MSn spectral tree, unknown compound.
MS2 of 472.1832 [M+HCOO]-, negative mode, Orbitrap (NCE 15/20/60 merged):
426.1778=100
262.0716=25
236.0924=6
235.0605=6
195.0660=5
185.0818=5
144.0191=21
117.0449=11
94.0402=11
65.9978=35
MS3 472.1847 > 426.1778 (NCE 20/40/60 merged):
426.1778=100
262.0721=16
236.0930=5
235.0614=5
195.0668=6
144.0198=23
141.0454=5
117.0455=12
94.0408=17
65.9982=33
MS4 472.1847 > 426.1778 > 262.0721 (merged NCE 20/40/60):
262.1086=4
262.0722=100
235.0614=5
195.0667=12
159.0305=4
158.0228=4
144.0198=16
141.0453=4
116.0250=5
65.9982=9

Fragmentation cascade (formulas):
C23H22N9O3- -(CH2O2)-> C22H20N9O-
formula	C22H21N9O
smiles	C1CN(c2ncccn2)CCN1C(=O)c1cn(-c2cc(Nc3ccccc3)ncn2)cn1
name	N-PHENYL-6-{4-[4-(PYRIMIDIN-2-YL)PIPERAZINE-1-CARBONYL]-1H-IMIDAZOL-1-YL}PYRIMIDIN-4-AMINE
